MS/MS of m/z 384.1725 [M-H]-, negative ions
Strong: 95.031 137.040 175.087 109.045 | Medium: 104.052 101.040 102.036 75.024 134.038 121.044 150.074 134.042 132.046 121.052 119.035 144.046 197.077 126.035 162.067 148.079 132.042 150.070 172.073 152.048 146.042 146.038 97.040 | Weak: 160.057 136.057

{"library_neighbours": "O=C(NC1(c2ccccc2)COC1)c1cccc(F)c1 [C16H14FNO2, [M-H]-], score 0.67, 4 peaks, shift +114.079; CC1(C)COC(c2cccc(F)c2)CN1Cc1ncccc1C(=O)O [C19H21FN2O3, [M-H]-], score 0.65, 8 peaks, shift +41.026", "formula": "C21H24FN3O3", "fragments": "150.074 C9H9FN-, 109.045 C7H6F-, 101.040 C8H5-, 95.031 C6H4F-, 75.024 C6H3-", "smiles": "CNC(=O)C(NC(=O)CN1CCOC(c2cccc(F)c2)C1)c1ccccc1", "instrument": "Bruker timsTOF Pro 2", "collision_energy": "60 eV", "ccs": "196.6"}
